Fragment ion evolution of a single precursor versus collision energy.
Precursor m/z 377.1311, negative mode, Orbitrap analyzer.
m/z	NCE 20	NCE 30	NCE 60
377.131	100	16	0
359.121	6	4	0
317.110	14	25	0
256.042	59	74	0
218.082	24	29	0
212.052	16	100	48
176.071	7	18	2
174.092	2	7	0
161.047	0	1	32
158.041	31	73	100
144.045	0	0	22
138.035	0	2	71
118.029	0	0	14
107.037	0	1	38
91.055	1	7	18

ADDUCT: [M-H]-
FRAGMENTS: 218.082 C12H12NO3-, 176.071 C10H10NO2-, 161.047 C9H7NO2-, 144.045 C9H6NO-, 118.029 C7H4NO-, 107.037 C6H5NO-, 91.055 C7H7-
FORMULA: C19H20F2N2O4
SMILES: O=C(CC(NCCc1ccccc1)C(=O)O)Nc1ccc(OC(F)F)cc1
